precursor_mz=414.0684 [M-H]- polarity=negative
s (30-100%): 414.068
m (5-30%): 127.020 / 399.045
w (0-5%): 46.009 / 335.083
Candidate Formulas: C27H14NO2P (-1.3 ppm), C11H11F6N9S (-1.3 ppm), C18H17N5O3S2 (-3.9 ppm), C16H17ClF2N5O2P (-4.7 ppm); 119 CHNOPSFCl formulas within 5 ppm
Formula: C18H17N5O3S2
Smiles: CCc1nnc2sc(-c3ccc(OC)c(NS(=O)(=O)c4ccccc4)c3)nn12
Instrument: Orbitrap ID-X
Collision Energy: 20% (normalized)
